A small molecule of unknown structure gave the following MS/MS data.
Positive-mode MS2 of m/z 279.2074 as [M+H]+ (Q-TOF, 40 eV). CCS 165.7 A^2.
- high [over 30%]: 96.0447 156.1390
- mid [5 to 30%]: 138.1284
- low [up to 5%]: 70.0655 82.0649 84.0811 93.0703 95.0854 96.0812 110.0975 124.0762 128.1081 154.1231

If [M+H]+ is correct, the neutral compound is 279.2074 - 1.0073 = 278.2001 Da.
A 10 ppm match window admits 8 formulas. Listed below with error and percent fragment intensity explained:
C13H27FN2O3 -1.6 ppm, 40%
C16H26N2O2 +2.5 ppm, 96%
C9H23FN8O +8.0 ppm, 48%
Formula C16H26N2O2 matches the most product ion signal (+2.5 ppm, 5 rings plus double bonds).
Assigned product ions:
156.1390 C9H18NO+, loss of C7H9NO
138.1284 C9H16N+, loss of C7H11NO2
124.0762 C7H10NO+, loss of C9H17NO
96.0812 C6H10N+, loss of C10H17NO2
96.0447 C5H6NO+, loss of C11H21NO
What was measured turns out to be CCc1noc(C)c1CN1CCCC2(CCCCO2)C1, i.e. C16H26N2O2.
